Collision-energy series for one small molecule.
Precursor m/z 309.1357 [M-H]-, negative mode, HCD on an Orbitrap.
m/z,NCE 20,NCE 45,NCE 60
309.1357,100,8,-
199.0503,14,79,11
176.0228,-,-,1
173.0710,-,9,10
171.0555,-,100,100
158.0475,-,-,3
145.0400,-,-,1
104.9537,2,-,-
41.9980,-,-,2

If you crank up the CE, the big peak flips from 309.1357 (C17H17N4O2-) to 171.0555 (C10H7N2O-).
{"formula": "C17H18N4O2", "smiles": "Cn1cccc1CNC(=O)CCc1nc(=O)c2ccccc2[nH]1"}
